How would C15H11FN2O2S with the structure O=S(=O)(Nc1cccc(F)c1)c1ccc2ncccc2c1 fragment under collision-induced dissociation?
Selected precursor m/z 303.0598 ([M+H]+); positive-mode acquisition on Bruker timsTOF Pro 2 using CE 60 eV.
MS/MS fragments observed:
```text
78.0471 : 3
102.0470 : 23
103.0423 : 3
111.0486 : 4
128.0502 : 15
129.0579 : 100 [C9H7N+]
```
CCS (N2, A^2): 169.1
